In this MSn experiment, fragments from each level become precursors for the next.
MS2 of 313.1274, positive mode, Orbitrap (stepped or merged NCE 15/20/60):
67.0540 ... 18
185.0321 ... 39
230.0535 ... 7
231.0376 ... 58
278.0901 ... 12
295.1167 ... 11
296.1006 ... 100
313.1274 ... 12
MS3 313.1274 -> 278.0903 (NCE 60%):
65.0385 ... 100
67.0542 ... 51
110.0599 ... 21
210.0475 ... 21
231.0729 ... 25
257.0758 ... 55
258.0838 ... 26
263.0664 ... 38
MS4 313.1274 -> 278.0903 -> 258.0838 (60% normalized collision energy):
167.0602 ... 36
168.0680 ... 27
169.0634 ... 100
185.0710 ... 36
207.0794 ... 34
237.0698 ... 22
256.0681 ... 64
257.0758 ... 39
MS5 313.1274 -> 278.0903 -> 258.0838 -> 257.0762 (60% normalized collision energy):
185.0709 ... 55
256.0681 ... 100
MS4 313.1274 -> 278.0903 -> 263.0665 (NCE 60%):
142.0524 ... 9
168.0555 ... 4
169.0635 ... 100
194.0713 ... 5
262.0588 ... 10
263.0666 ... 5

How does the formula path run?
C14H16F3N4O+ -(H5NO)-> C14H11F3N3+ -(FH)-> C14H10F2N3+ -(H)-> C14H9F2N3+
C14H16F3N4O+ -(H5NO)-> C14H11F3N3+ -(CH3)-> C13H8F3N3+
ADDUCT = [M+H]+
FORMULA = C14H15F3N4O
SMILES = NC(CNC(=O)c1cccn2cc(C(F)(F)F)nc12)C1CC1
